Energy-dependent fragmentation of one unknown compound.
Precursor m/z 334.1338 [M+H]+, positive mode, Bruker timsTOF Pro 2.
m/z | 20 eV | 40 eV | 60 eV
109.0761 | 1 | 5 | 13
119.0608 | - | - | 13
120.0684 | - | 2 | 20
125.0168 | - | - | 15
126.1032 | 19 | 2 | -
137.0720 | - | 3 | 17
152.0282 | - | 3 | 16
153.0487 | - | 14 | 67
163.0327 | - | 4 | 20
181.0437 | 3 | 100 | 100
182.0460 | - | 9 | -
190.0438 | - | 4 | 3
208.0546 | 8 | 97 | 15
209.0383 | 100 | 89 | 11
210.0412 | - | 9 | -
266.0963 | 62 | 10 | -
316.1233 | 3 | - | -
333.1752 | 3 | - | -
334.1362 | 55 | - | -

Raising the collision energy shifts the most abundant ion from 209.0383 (C9H9N2O2S+) to 181.0437 (C8H9N2OS+).
Fragments	266.0963 C12H16N3O2S+; 209.0383 C9H9N2O2S+; 208.0546 C9H10N3OS+; 181.0437 C8H9N2OS+; 163.0327 C8H7N2S+; 153.0487 C7H9N2S+; 152.0282 C6H6N3S+; 137.0720 C7H9N2O+
Formula	C15H19N5O2S
Smiles	CC(Cn1cccn1)NC(=O)Cc1csc(N2CCCC2=O)n1
